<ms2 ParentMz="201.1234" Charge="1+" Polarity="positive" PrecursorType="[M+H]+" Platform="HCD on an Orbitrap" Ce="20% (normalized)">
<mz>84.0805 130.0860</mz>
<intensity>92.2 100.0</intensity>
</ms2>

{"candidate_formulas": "C9H16N2O3 (+0.2 ppm)", "formula": "C9H16N2O3", "fragments": "130.0860 C6H12NO2+; 84.0805 C5H10N+", "groups": "carboxylic acid, urea", "smiles": "CCNC(=O)NC1(C(=O)O)CCCC1"}
